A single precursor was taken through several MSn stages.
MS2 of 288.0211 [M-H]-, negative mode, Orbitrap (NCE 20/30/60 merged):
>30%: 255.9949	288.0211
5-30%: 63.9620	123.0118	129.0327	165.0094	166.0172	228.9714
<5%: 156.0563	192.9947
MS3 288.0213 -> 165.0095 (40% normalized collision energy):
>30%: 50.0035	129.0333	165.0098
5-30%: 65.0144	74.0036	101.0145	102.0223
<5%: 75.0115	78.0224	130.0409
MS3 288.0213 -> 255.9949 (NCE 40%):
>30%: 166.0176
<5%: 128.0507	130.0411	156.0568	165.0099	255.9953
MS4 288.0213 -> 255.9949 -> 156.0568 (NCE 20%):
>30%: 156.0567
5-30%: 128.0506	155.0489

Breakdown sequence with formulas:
C10H11ClN3O3S- -(CH4O)-> C9H7ClN3O2S-
FORMULA	C10H12ClN3O3S
SMILES	COCCS(=O)(=O)Nc1ccc2[nH]ncc2c1Cl
